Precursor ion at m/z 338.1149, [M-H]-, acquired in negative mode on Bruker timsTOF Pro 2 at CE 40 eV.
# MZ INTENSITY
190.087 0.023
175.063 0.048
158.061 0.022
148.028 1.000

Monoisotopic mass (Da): 339.1219
Which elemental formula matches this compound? C18H17N3O4
Annotate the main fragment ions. 175.063 C10H9NO2-; 148.028 C7H4N2O2-
What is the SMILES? COc1ccccc1N1CCC(Nc2ccc3oc(=O)[nH]c3c2)C1=O
Identify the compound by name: 5-{[1-(2-methoxyphenyl)-2-oxopyrrolidin-3-yl]amino}-2,3-dihydro-1,3-benzoxazol-2-one
